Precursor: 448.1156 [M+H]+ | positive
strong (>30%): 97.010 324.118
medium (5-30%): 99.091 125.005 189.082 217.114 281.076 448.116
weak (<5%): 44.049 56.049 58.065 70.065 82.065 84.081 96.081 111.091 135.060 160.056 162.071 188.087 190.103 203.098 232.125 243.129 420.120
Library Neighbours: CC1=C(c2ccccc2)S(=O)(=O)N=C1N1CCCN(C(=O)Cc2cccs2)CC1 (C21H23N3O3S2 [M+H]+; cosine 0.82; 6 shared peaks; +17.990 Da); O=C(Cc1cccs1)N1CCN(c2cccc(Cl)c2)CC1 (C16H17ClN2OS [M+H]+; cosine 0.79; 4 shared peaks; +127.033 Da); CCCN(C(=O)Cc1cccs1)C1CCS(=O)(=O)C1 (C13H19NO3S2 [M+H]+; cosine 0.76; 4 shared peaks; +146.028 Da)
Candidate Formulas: C23H21Cl2F2N3 (+0.6 ppm), C21H22FN3O3S2 (-0.8 ppm), C17H19ClN9O2P (-1.0 ppm), C19H16F3N7OS (-1.3 ppm), C15H20Cl2FN9O2 (-4.0 ppm); 138 CHNOPSFCl formulas within 5 ppm
Formula: C21H22FN3O3S2
Fragments: 324.118 C15H19FN3O2S+, 189.082 C11H10FN2+, 97.010 C5H5S+
Smiles: CC1=C(c2ccc(F)cc2)S(=O)(=O)N=C1N1CCCN(C(=O)Cc2ccsc2)CC1
Name: 1-{4-[5-(4-FLUOROPHENYL)-4-METHYL-1,1-DIOXIDO-3-ISOTHIAZOLYL]-1,4-DIAZEPAN-1-YL}-2-(3-THIENYL)ETHANONE
Instrument: Orbitrap ID-X
Collision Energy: merged NCE 20/30/60
